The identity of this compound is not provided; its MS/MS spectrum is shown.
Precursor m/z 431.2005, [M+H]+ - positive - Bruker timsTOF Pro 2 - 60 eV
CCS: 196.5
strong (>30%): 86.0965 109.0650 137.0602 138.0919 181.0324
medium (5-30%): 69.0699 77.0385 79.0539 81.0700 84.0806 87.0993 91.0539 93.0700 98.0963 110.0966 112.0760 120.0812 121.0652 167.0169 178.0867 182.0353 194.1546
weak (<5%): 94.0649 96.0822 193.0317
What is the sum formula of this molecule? C23H30N2O4S. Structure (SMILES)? O=C(CSc1ccc2c(c1)OCCO2)N1CCC2(CC1)CC2C(=O)N1CCCCC1.
